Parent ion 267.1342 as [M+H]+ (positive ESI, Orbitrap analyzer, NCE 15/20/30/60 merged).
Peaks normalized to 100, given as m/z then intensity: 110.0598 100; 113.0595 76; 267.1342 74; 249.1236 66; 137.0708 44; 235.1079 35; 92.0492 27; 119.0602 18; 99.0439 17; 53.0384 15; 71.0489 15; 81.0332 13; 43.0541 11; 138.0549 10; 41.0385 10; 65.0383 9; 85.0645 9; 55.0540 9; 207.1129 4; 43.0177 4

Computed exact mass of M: 266.1267. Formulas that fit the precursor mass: C13H24ClFS (-0.8 ppm), C13H18N2O4 (+1.0 ppm), C8H19ClN6O2 (+4.2 ppm), C16H17F3 (-4.9 ppm); 8 CHNOPSFCl formulas within 5 ppm. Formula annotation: C13H18N2O4. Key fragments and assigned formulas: 249.1236 C13H17N2O3+; 235.1079 C12H15N2O3+; 137.0708 C7H9N2O+; 113.0595 C6H9O2+; 110.0598 C6H8NO+. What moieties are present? carboxylic acid, amide, methoxy, pyridine. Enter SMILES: COCC(C)(CC(=O)O)NC(=O)c1cccc(C)n1.
